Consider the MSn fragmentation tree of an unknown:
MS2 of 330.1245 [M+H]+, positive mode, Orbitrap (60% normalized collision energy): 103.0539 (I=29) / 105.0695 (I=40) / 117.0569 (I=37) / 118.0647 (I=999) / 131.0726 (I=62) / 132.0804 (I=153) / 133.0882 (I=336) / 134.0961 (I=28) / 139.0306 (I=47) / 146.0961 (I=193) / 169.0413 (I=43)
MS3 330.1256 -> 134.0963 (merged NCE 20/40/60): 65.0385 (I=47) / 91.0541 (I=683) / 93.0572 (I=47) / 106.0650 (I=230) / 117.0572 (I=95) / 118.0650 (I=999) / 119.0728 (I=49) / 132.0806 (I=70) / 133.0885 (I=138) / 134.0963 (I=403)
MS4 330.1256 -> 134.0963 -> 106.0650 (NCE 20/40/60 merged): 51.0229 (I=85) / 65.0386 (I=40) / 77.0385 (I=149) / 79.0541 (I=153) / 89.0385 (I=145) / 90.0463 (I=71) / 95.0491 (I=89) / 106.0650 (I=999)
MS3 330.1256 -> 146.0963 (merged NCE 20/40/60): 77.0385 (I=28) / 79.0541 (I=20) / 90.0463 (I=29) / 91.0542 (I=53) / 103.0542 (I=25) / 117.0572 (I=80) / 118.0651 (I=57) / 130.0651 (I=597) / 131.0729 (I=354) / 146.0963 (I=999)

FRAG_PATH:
C19H21ClNO2+ -(C10H9ClO2)-> C9H12N+ -(C2H4)-> C7H8N+
C19H21ClNO2+ -(C9H9ClO2)-> C10H12N+
1. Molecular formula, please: C19H20ClNO2
2. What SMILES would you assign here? Cc1cc(OCC(=O)N2c3ccccc3CC2C)cc(C)c1Cl
